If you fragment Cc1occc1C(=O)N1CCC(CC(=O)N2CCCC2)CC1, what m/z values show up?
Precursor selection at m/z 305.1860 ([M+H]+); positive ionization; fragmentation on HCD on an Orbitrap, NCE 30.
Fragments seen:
# over 30%
109.0284 [C6H5O2+], 179.1544 [C11H19N2+]
# 5 to 30%
223.1444 [C12H19N2O2+], 72.0807 [C4H10N+], 305.1864 [C17H25N2O3+]
# up to 5%
180.1385 [C11H18NO+]
